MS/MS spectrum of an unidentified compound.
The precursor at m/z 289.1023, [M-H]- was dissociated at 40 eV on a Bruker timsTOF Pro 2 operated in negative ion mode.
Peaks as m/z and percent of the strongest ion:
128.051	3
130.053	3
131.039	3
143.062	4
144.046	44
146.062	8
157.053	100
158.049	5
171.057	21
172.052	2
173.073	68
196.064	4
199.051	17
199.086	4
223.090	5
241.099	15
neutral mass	290.1089
precursor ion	C15H17N2O2S-
formula	C15H18N2O2S
smiles	CSC(C)CC(=O)NCc1cc(=O)[nH]c2ccccc12
